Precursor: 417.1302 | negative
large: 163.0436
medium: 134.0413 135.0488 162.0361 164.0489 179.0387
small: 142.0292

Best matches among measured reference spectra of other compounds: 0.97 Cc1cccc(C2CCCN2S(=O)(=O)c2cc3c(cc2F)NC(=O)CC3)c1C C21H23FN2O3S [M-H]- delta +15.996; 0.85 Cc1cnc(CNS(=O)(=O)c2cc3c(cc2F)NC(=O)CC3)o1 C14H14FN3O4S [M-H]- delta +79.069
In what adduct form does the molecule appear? [M-H]-
Elemental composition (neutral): C21H23FN2O4S
Ring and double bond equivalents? 11
2D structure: CCOc1ccc(C2CCCN2S(=O)(=O)c2cc3c(cc2F)NC(=O)CC3)cc1
Which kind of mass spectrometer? Bruker timsTOF Pro 2
CE: 60 eV
Collision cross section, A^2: 187.9
